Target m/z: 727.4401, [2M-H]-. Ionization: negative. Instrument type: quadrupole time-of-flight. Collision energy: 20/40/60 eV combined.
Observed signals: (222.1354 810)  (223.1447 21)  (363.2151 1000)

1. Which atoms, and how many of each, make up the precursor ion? C34H55N12O6-
2. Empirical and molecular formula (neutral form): C17H28N6O3
3. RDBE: 7
4. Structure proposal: CN(Cc1cc(=O)[nH]c(N)n1)C1CCN(C(=O)NCC2CCCCO2)C1
